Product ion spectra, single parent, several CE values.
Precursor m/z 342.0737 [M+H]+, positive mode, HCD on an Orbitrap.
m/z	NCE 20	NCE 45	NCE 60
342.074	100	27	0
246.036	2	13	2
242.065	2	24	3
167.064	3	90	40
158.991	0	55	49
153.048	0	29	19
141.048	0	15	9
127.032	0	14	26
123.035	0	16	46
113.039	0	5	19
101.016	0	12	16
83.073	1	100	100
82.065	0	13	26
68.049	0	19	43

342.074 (C14H17FN3O2S2+) is most intense at low collision energy but is overtaken by 83.073 (C5H9N+) at high collision energy.
Major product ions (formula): 246.036 C8H12N3O2S2+; 242.065 C11H13FNO2S+; 167.064 C8H11N2S+; 158.991 C6H4FO2S+; 153.048 C7H9N2S+; 141.048 C6H9N2S+; 127.032 C5H7N2S+; 101.016 C3H5N2S+
Molecular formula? C14H16FN3O2S2
Translate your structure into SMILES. Cc1nnc(C2CCCN(S(=O)(=O)c3ccc(F)cc3)C2)s1
